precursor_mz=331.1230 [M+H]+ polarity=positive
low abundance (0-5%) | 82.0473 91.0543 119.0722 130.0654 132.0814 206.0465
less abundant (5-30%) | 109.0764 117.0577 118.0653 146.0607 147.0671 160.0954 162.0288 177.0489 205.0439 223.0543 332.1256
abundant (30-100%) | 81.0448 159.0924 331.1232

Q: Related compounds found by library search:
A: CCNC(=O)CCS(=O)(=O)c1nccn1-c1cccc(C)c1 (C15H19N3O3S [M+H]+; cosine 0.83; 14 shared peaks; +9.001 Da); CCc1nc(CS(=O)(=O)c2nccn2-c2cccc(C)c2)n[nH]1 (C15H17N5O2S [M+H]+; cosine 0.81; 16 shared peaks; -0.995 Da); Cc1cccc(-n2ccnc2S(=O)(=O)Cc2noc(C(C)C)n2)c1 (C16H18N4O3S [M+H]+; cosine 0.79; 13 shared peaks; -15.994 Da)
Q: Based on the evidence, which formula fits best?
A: C16H18N4O2S
Q: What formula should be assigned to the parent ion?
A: C16H19N4O2S+
Q: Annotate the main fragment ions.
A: 205.0439 C10H9N2OS+, 177.0489 C9H9N2S+, 159.0924 C10H11N2+, 109.0764 C6H9N2+, 81.0448 C4H5N2+
Q: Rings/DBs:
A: 10
Q: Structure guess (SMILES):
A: Cc1cccc(-n2ccnc2S(=O)(=O)CCCc2cn[nH]c2)c1
Q: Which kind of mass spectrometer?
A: Bruker timsTOF Pro 2
Q: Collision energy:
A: 20/40/60 eV combined
Q: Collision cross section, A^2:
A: 170.8
